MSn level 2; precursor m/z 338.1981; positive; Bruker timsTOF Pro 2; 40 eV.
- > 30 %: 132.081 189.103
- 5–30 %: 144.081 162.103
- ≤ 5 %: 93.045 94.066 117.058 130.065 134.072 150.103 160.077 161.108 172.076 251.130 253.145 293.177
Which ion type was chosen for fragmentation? [M+H]+. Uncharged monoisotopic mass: 337.1903. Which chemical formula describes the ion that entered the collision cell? C19H24N5O+. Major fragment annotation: 293.177 C18H21N4+; 189.103 C11H13N2O+; 162.103 C9H12N3+; 144.081 C10H10N+; 132.081 C9H10N+. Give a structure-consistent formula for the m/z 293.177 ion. C18H21N4+. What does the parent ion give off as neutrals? CH3NO (formamide (or NH3 + CO)) to 293.177. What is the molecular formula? C19H23N5O. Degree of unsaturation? 11. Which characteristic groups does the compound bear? amide, aniline nitrogen, benzene ring. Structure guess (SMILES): NC(=O)C1CCN(Cc2nnc(C3CC3)n2C2CC2)c2ccccc21.
